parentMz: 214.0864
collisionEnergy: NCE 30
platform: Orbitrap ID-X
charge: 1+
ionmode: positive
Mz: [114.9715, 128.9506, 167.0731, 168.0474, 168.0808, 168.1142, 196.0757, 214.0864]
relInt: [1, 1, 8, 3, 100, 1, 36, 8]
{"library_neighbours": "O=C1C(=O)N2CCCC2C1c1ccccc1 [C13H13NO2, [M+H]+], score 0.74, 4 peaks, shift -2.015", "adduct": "[M+H]+", "formula": "C13H11NO2", "fragments": "196.0757 C13H10NO+, 168.0808 C12H10N+, 167.0731 C12H9N+", "smiles": "O=C(O)C1(c2nccc3ccccc23)CC1"}
